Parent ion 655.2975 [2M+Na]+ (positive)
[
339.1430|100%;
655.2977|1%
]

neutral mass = 316.1535
formula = C16H20N4O3
fragments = 339.1430 C16H20N4NaO3+
instrument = Bruker timsTOF Pro 2
collision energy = stepped 20/40/60 eV
ccs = 266.0
